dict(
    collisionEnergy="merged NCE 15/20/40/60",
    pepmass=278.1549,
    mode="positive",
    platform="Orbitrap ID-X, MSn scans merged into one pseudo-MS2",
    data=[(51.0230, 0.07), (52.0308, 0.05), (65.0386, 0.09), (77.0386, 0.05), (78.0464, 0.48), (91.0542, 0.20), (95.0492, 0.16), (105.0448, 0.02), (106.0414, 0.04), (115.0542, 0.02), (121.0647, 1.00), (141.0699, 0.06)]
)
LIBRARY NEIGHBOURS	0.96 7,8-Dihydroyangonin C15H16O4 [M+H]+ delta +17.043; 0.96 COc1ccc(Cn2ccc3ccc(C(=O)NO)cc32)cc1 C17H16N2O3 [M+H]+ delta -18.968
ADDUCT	[M+H]+
NEUTRAL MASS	277.1467
FORMULA	C19H19NO
RDBE	11
CLASS	Benzenoids / Naphthalenes
SMILES	c12ccccc1cccc2CNCc1ccc(OC)cc1
NAME	N-(4-Methoxybenzyl)-1-(naphthalen-1-yl)methanamine
